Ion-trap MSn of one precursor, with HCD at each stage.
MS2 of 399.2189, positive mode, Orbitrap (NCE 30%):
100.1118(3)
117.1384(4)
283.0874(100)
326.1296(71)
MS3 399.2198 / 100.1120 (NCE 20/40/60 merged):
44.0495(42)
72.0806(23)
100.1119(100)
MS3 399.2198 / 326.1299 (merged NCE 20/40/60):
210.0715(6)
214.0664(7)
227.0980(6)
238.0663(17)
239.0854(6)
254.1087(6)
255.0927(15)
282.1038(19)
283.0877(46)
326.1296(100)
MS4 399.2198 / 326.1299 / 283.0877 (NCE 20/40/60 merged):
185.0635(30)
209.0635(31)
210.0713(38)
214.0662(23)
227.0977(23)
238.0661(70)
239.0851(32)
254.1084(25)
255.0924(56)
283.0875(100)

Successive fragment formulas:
C22H28FN4O2+, minus C16H14FN3O2 gives C6H14N+
C22H28FN4O2+, minus C4H11N gives C18H17FN3O2+, minus C2H5N gives C16H12FN2O2+
Which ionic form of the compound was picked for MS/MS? [M+H]+. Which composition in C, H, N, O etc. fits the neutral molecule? C22H27FN4O2. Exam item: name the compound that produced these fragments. Sunitinib. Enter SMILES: CCN(CC)CCNC(=O)c1c(C)[nH]c(C=C2C(=O)Nc3ccc(F)cc32)c1C.
